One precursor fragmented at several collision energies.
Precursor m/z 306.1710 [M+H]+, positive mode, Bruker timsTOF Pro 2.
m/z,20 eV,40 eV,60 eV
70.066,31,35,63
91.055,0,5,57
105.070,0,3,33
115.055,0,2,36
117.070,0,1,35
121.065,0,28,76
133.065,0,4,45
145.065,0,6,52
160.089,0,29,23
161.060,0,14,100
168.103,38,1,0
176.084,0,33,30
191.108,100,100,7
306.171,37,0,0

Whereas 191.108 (C12H15O2+) is the most intense fragment under gentle conditions, 161.060 (C10H9O2+) prevails under harsh ones.
Top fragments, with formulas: 191.108 C12H15O2+, 176.084 C11H12O2+, 168.103 C9H14NO2+, 161.060 C10H9O2+, 160.089 C11H12O+, 145.065 C10H9O+, 133.065 C9H9O+, 121.065 C8H9O+
Write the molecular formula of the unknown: C17H23NO4
Molecular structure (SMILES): COc1ccc(C2CCCN2C(=O)C2CCOC2)c(OC)c1
